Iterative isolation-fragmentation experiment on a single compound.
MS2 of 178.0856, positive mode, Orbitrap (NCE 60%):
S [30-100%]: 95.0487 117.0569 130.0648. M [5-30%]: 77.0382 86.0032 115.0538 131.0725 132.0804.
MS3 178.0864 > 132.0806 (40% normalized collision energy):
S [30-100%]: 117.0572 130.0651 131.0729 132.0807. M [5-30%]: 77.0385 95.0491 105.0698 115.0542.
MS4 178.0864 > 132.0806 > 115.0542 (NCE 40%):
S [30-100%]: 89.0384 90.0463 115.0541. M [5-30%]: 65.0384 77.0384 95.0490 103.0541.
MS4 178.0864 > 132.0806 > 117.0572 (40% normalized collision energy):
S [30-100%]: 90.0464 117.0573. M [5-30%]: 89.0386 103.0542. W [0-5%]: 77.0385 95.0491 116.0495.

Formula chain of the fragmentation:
C10H12NO2+ -(CH2O2)-> C9H10N+ -(H3N)-> C9H7+
C10H12NO2+ -(CH2O2)-> C9H10N+ -(CH3)-> C8H7N+
Q: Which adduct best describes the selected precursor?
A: [M+H]+
Q: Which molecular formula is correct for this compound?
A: C10H11NO2
Q: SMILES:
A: O=C(O)C1(Nc2ccccc2)CC1
Q: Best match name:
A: 1-(Phenylamino)cyclopropane-1-carboxylic acid
